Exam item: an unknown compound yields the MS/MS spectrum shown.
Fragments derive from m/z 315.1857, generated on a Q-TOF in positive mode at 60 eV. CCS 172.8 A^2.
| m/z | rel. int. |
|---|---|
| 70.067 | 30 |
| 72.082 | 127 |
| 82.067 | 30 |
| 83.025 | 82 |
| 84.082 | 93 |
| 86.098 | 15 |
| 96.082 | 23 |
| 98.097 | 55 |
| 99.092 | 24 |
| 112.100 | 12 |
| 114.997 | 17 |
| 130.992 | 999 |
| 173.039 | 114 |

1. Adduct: [M+H]+
2. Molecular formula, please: C14H26N4O2S
3. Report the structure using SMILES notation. CCC1CN(C)CCCN1S(=O)(=O)c1cnn(C(C)C)c1
